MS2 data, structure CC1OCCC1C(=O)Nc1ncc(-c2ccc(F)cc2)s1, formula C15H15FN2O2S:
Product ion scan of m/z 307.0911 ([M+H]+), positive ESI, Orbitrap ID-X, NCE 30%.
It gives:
{69.0333=6% <C4H5O+> | 113.0596=4% <C6H9O2+> | 195.0388=22% <C9H8FN2S+> | 221.0182=100% <C10H6FN2OS+> | 221.0553=5% <C11H10FN2S+> | 307.0916=2% <C15H16FN2O2S+>}
